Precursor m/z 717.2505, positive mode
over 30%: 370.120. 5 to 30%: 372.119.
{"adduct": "[2M+Na]+", "formula": "C17H21N3O3S", "rdbe": "9", "instrument": "Bruker timsTOF Pro 2", "collision_energy": "20 eV", "ccs": "266.6"}
